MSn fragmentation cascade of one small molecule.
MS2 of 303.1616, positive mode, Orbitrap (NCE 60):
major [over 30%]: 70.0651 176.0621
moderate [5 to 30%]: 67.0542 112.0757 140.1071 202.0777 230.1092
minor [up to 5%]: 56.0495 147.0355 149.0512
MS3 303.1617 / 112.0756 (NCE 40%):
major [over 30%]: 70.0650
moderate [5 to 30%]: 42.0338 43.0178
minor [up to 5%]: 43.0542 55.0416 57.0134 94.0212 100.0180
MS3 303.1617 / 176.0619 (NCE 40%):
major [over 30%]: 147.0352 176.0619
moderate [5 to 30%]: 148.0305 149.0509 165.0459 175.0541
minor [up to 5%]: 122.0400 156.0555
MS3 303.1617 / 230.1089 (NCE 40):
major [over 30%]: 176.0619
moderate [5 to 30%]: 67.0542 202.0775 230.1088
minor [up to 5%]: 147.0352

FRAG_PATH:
C16H20FN4O+, minus C10H10FN3 gives C6H10NO+
C16H20FN4O+, minus C7H13NO gives C9H7FN3+
C16H20FN4O+, minus C3H7NO gives C13H13FN3+
1. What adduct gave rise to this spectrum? [M+H]+
2. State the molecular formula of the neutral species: C16H19FN4O
3. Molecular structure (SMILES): c12ccc(F)cc1ncnc2N1CCC(N(C)C(C)=O)CC1
4. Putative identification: N-[1-(7-fluoroquinazolin-4-yl)piperidin-4-yl]-N-methylacetamide
